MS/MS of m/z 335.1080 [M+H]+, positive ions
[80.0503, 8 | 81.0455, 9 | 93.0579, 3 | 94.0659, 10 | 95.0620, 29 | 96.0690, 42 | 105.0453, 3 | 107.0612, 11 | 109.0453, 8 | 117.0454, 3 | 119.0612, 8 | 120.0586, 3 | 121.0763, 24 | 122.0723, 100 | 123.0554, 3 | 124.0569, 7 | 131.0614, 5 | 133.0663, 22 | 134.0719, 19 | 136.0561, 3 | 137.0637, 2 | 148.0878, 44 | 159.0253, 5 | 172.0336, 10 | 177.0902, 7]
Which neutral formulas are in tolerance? C12H17F2N4O3P (+0.3 ppm), C16H18F4OS (-2.2 ppm), C16H16ClFN4O (+3.2 ppm); 87 CHNOPSFCl formulas within 10 ppm
Q: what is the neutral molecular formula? C16H16ClFN4O
Which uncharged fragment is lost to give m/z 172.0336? C8H9N3O
Diagnostic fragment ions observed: 109.0453 = fluorobenzyl
Contained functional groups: aniline nitrogen, benzene ring, pyrazole, aryl fluoride, aryl chloride
Which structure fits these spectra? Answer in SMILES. c1c(-c2cnn(C)c2C)noc1CNc1cc(C)c(F)cc1Cl
What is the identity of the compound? 2-chloro-N-{[3-(1,5-dimethyl-1H-pyrazol-4-yl)-1,2-oxazol-5-yl]methyl}-4-fluoro-5-methylaniline
Instrument: Bruker timsTOF Pro 2
Energy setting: 60 eV
CCS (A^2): 185.8
